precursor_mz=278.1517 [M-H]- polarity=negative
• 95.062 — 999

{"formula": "C14H21N3O3", "fragments": "95.062 C5H7N2-", "smiles": "Cc1cc(C)n(CC(C)CNC(=O)C2(C(=O)O)CC2)n1", "instrument": "Bruker timsTOF Pro 2", "collision_energy": "40 eV", "ccs": "171.5"}
